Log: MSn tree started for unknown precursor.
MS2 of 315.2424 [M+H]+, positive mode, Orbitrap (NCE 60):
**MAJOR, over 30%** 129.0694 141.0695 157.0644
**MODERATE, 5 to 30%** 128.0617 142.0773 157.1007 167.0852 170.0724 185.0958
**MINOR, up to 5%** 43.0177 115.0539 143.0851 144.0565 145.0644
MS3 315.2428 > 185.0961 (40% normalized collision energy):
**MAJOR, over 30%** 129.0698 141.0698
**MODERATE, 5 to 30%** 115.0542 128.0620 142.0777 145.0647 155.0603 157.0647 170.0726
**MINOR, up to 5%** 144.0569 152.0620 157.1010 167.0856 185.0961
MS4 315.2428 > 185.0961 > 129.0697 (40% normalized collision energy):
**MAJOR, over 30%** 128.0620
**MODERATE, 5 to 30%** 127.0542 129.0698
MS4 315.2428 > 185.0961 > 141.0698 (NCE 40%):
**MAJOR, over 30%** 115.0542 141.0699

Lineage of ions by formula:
C20H31N2O+ -(C7H18N2)-> C13H13O+ -(C3H4O)-> C10H9+
C20H31N2O+ -(C7H18N2)-> C13H13O+ -(C2H4O)-> C11H9+
- Which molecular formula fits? C20H30N2O
- Output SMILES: c1ccc2ccc(OCC)c(CNCCCN(CC)CC)c2c1
